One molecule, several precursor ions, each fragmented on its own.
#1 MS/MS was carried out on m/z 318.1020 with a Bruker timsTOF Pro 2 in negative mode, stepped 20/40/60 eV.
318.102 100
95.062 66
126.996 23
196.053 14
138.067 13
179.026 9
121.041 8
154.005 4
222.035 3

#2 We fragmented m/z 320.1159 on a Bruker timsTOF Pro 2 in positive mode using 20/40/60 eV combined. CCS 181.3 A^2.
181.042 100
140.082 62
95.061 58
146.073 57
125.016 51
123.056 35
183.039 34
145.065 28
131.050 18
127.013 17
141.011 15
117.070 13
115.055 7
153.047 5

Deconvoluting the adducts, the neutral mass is 319.1093 from 318.1020 as [M-H]-; 319.1086 from 320.1159 as [M+H]+.
Q: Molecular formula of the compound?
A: C16H18ClN3O2
Q: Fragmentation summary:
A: from the [M+H]+ precursor, 181.042 C10H10ClO+, 140.082 C6H10N3O+, 125.016 C7H6Cl+, 123.056 C6H7N2O+, 95.061 C5H7N2+
Q: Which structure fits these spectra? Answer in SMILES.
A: c1(Cl)ccc2c(c1)OCCCC2NC(=O)Cc1cc(C)[nH]n1
